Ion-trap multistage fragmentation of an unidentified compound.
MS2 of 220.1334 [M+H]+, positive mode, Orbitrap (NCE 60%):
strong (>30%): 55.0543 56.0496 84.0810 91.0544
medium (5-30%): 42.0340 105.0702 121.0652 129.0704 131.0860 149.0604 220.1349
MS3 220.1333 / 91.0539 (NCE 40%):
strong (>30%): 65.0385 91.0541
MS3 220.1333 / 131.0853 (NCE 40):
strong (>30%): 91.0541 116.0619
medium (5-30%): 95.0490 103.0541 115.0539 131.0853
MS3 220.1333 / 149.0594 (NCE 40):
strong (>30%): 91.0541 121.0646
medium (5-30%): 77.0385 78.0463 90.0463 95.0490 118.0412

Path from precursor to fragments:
C13H18NO2+, minus C6H11NO2 gives C7H7+
C13H18NO2+, minus C3H7NO2 gives C10H11+
C13H18NO2+, minus C4H9N gives C9H9O2+
1. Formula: C13H17NO2
2. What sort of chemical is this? Organoheterocyclic compounds > Piperidines
3. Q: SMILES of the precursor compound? COC(=O)c1ccc(C2CCNCC2)cc1
